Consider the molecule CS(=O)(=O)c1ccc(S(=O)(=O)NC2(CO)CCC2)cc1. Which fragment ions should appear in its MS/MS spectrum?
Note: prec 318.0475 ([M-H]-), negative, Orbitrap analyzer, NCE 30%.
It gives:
strong (>30%): 171.0114
medium (5-30%): 218.9786 169.0324
weak (<5%): 155.0168 318.0472 211.0304 254.0852
